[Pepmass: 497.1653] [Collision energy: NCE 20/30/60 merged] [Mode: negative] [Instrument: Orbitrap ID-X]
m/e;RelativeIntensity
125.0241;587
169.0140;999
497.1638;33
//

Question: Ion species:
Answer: [M-H]-
Question: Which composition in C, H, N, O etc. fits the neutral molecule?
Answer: C23H30O12
Question: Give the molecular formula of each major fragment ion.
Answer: 169.0140 C7H5O5-, 125.0241 C6H5O3-
Question: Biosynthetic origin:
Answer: Shikimates and Phenylpropanoids > Phenolic acids (C6-C1) > Gallotannins
Question: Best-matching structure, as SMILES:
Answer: CC(C)(O)C1CC=C(C(=O)OCC2OC(Oc3c(O)cc(C(=O)O)cc3O)C(O)C(O)C2O)CC1
Question: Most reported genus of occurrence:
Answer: Eucalyptus
